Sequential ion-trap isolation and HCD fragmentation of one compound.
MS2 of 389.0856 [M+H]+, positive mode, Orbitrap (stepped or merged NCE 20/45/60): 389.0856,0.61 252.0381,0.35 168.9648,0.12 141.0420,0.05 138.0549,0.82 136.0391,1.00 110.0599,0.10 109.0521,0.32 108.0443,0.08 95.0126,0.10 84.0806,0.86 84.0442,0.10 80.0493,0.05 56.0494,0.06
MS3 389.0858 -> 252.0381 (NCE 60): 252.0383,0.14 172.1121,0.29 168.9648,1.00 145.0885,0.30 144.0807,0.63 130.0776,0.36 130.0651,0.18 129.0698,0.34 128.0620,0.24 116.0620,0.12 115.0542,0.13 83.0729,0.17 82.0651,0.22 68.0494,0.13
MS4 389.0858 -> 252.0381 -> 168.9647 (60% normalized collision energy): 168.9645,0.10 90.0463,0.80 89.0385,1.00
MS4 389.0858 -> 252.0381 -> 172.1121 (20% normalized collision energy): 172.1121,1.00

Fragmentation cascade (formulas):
C19H22BrN2O2+ -(C7H7NO2)-> C12H15BrN+ -(C5H9N)-> C7H6Br+
C19H22BrN2O2+ -(C7H7NO2)-> C12H15BrN+ -(BrH)-> C12H14N+
What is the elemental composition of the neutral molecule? C19H21BrN2O2
Write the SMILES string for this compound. Cn1cc(C(=O)N2CCCCC2Cc2ccccc2Br)ccc1=O
